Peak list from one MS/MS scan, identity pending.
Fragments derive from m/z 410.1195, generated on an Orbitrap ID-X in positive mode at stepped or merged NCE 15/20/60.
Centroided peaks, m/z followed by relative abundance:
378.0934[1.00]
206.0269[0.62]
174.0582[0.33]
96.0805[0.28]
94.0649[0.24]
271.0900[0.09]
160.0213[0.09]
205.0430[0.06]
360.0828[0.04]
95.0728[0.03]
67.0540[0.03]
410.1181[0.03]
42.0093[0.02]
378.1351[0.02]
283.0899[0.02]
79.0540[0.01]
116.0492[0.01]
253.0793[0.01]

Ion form [M+H]+; neutral M computed as 410.1195 - 1.0073 = 409.1122.
Candidates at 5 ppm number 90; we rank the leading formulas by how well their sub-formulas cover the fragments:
C19H22ClFN3O2P 0.0 ppm, 99%
C12H24N7O3PS2 +0.6 ppm, 99%
C11H20FN9O3S2 +1.9 ppm, 99%
C18H23N3O4S2 -1.9 ppm, 99%
Result: C18H23N3O4S2 (-1.9 ppm, RDBE 9). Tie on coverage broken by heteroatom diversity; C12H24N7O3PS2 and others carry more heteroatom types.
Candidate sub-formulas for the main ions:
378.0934 C17H20N3O3S2+, loss of methanol (CH4O)
360.0828 C17H18N3O2S2+, loss of CH6O2
271.0900 C15H15N2OS+, loss of C3H9NO3S
206.0269 C10H8NO2S+, loss of C8H16N2O2S
205.0430 C10H9N2OS+, loss of C8H15NO3S
174.0582 C7H12NO2S+, loss of C11H12N2O2S
160.0213 C9H6NS+, loss of C9H18N2O4S
96.0805 C6H10N+, loss of C12H14N2O4S2
94.0649 C6H8N+, loss of C12H16N2O4S2
Likely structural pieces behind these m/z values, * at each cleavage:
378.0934 *C1(CNC(=O)c2csc(-c3ccccc3)n2)CCN(S(C)(=O)=O)CC1
205.0430 *NC(=O)c1csc(-c2ccccc2)n1
174.0582 *CC1(*)CCN(S(C)(=O)=O)CC1
160.0213 *c1csc(-c2ccccc2)n1
Our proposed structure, C1CN(S(C)(=O)=O)CCC1(CNC(=O)c1csc(-c2ccccc2)n1)OC, matches the formula C18H23N3O4S2.
